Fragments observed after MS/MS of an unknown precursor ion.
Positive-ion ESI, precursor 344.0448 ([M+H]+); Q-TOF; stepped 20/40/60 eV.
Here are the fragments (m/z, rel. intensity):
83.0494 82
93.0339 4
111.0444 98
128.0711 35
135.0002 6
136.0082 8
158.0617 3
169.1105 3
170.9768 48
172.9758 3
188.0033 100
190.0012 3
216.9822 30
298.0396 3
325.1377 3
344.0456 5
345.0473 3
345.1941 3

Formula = C15H15Cl2NO4
Smiles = CC(NC(=O)C1C2COCC21)(C(=O)O)c1ccc(Cl)c(Cl)c1
